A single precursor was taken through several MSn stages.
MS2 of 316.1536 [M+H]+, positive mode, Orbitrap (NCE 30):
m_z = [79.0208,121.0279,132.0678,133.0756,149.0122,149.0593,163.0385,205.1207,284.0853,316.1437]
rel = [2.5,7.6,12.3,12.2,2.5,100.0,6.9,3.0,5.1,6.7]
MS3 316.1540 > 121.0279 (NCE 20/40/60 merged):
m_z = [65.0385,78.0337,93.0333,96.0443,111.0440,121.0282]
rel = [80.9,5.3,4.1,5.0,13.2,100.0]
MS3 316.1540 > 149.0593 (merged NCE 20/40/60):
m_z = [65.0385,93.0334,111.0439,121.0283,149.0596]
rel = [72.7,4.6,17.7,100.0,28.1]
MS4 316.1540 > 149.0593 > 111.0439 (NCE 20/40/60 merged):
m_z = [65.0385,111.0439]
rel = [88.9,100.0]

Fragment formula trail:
C18H22NO4+ -(C11H17NO2)-> C7H5O2+
C18H22NO4+ -(C9H13NO2)-> C9H9O2+ -(C3H2)-> C6H7O2+
Formula	C18H21NO4
Smiles	CCOc1ccc(C(=O)NCC(O)(c2ccco2)C2CC2)cc1
